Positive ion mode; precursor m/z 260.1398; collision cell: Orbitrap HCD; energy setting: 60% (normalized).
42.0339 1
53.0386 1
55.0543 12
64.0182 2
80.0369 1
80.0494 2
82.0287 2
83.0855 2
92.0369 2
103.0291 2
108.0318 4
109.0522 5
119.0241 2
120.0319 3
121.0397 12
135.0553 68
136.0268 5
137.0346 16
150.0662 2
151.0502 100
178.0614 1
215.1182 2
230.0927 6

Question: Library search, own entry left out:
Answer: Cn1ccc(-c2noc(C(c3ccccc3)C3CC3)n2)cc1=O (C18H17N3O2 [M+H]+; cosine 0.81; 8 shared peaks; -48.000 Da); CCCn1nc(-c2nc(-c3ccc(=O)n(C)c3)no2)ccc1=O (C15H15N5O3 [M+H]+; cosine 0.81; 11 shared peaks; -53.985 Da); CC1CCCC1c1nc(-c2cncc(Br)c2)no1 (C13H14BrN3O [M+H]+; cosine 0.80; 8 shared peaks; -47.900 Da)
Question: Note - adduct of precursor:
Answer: [M+H]+
Question: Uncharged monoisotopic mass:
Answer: 259.1321
Question: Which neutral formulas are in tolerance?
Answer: C6H19ClFN7O (+0.6 ppm), C14H17N3O2 (+1.7 ppm), C9H20F3N3S (-1.9 ppm), C11H18FN3O3 (-2.7 ppm), C11H21ClF3N (+4.1 ppm); 7 CHNOPSFCl formulas within 5 ppm
Question: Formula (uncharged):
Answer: C14H17N3O2
Question: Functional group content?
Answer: methoxy; pyridine
Question: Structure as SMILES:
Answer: COc1cc(-c2noc(C(C)(C)C3CC3)n2)ccn1
